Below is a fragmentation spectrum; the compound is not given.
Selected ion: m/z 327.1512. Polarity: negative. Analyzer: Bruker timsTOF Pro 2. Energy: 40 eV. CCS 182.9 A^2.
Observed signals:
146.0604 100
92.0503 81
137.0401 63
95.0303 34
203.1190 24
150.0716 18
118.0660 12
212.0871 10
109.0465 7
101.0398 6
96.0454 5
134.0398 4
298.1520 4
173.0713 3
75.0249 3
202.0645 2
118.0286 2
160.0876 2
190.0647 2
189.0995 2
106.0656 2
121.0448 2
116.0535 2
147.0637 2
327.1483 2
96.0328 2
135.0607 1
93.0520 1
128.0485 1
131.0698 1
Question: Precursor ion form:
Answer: [M-H]-
Question: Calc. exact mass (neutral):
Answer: 328.1587
Question: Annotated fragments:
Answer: 298.1520 C18H19FN2O-; 118.0660 C8H8N-; 109.0465 C7H6F-; 101.0398 C8H5-; 96.0454 C5H6NO-; 95.0303 C6H4F-; 92.0503 C6H6N-
Question: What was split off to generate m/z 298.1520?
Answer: CHO
Question: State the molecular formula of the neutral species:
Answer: C19H21FN2O2
Question: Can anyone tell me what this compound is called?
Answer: 2-[2-(3-fluorophenyl)morpholin-4-yl]-N-phenylpropanamide
Question: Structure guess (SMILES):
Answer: CC(C(=O)Nc1ccccc1)N1CCOC(c2cccc(F)c2)C1
